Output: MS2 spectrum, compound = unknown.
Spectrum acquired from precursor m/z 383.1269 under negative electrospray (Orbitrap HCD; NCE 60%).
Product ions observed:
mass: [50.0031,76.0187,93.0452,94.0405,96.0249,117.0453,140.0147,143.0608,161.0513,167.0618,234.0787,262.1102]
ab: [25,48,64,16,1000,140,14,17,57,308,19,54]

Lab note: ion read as [M-H]-, so M = 383.1269 + 1.0073 = 384.1342 Da.
Elemental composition C18H17FN6O3 (-1.1 ppm, RDBE 13), picked from 66 formulas within 5 ppm.
Main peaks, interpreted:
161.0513 C9H6FN2-, loss of C9H10N4O3
117.0453 C7H5N2-, loss of C11H11FN4O3
96.0249 C5H3FN-, loss of C13H13N5O3
76.0187 C5H2N-, loss of C13H14FN5O3
Formula C18H17FN6O3 - structure CCN(CCc1cn(-c2cncc(C(=O)O)c2)nn1)C(=O)c1cncc(F)c1.
